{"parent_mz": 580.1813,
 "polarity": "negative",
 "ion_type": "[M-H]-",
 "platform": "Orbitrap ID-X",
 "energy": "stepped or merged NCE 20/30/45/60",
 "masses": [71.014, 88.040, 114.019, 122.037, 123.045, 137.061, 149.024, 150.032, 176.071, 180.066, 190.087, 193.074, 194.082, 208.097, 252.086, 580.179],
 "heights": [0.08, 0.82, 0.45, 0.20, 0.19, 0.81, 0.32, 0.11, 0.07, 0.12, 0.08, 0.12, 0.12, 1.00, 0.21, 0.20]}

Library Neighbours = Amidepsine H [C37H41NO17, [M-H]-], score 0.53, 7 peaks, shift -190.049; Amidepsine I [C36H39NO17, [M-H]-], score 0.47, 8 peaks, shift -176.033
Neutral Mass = 581.1897
Candidate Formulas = C30H31NO11 (-2.0 ppm), C29H38Cl2FN3S2 (+3.0 ppm), C22H39Cl2F2N3O6S (-3.3 ppm); 305 CHNOPSFCl formulas within 5 ppm
Formula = C30H31NO11
Name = Amidepsine E
Smiles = COc1cc(C)c(C(=O)Oc2cc(C)c(C(=O)Oc3cc(C)c(C(=O)NC(C)C(=O)O)c(O)c3)c(OC)c2)c(OC)c1
